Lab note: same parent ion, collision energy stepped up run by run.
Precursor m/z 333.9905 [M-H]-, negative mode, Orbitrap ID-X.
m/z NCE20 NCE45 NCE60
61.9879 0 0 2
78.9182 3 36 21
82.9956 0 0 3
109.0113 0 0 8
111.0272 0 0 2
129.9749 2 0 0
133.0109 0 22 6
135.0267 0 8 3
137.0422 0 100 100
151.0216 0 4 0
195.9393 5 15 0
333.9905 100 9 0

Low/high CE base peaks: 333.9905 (C15H13BrNOS-) / 137.0422 (C8H9S-).
1. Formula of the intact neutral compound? C15H14BrNOS
2. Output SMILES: O=C(Nc1ccc(Br)cc1)c1cc2c(s1)CCCC2
